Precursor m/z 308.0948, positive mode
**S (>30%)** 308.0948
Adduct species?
[M+H]+
Neutral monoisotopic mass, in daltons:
307.0876
What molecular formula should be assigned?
C18H14ClN3
Instrument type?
Orbitrap ID-X
CE:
20% (normalized)
